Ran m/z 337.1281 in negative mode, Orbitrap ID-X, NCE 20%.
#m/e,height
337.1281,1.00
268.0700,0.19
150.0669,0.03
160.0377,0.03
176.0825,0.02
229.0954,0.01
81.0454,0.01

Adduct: [M-H]-
Neutral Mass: 338.1354
Fragments: 150.0669 C7H8N3O-
Formula: C16H17F3N4O
Smiles: Cc1ncc(C(=O)N2CCN(c3cccc(C(F)(F)F)c3)CC2)[nH]1
